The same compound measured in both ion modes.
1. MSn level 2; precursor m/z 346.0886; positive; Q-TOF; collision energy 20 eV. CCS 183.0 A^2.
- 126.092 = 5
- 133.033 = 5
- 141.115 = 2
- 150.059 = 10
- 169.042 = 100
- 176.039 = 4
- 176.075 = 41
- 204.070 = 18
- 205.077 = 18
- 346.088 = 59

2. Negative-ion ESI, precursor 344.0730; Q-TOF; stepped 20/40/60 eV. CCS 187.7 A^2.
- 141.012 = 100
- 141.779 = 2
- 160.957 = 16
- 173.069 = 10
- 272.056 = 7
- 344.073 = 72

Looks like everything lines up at 345.0813 from 346.0886 as [M+H]+, 345.0803 from 344.0730 as [M-H]- neutral.
Question: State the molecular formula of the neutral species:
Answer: C15H20ClNO4S
Question: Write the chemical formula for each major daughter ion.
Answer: from the [M+H]+ precursor, 204.070 C8H14NO3S+; 176.075 C7H14NO2S+; 169.042 C9H10ClO+; 150.059 C5H12NO2S+; 126.092 C7H12NO+
Question: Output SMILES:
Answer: Cc1cc(Cl)ccc1OC(C)C(=O)NC1CCS(=O)(=O)CC1
